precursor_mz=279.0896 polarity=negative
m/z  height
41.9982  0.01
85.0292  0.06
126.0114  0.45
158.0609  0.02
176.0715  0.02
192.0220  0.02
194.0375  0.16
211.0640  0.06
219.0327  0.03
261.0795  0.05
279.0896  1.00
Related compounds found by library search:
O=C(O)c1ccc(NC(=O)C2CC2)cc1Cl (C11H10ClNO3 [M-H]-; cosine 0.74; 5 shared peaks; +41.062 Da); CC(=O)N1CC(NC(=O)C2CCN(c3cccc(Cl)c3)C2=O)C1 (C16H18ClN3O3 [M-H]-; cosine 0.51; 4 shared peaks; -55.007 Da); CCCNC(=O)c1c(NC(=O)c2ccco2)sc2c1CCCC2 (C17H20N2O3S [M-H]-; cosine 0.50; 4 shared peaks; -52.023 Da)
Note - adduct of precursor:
[M-H]-
What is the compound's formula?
C14H17ClN2O2
Structure, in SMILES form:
CC(C)NC(=O)c1ccc(Cl)cc1NC(=O)C1CC1
Compound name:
4-chloro-2-cyclopropaneamido-N-(propan-2-yl)benzamide
Instrument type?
Orbitrap ID-X
Collision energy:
stepped or merged NCE 20/45/60
